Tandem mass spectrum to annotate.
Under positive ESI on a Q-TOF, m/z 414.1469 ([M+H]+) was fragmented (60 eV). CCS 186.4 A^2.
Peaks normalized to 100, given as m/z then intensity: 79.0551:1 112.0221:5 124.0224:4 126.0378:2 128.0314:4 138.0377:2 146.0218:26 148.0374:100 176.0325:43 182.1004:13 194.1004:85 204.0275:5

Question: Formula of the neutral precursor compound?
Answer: C19H22F3N3O2S
Question: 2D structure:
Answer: O=C(Cn1cccc(C(F)(F)F)c1=O)NCCc1nc(C2CCCCC2)cs1
